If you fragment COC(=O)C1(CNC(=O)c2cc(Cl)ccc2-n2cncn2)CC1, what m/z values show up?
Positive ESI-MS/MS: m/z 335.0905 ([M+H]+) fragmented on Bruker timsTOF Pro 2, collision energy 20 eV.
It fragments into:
Mz 206.012 Int 999 "C9H5ClN3O+"
Mz 303.065 Int 264 "C14H12ClN4O2+"
Mz 205.028 Int 236
Mz 335.091 Int 120 "C15H16ClN4O3+"
Mz 99.044 Int 64 "C5H7O2+"
